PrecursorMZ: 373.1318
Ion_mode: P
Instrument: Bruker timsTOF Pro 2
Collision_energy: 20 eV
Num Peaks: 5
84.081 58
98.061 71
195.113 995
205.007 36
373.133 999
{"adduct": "[M+H]+", "neutral_mass": "372.1241", "formula": "C20H21ClN2O3", "fragments": "205.007 C11H6ClO2+, 195.113 C10H15N2O2+, 98.061 C5H8NO+, 84.081 C5H10N+", "smiles": "O=C(c1ccc(-c2ccccc2Cl)o1)N1CCC(C(=O)N2CCCC2)C1", "name": "1-[5-(2-chlorophenyl)furan-2-carbonyl]-3-(pyrrolidine-1-carbonyl)pyrrolidine"}
